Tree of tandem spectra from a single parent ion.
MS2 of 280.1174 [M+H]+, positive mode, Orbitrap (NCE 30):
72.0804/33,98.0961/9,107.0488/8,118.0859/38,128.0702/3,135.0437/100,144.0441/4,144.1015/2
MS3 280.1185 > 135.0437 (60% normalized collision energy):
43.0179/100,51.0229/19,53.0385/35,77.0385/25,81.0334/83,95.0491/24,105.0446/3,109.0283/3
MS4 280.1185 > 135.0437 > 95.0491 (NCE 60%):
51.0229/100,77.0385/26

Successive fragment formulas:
C14H18NO5+ -(C6H11NO3)-> C8H7O2+ -(C2O)-> C6H7O+
What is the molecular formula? C14H17NO5
Which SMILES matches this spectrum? CCCN(CC(=O)O)C(=O)C1COc2ccccc2O1
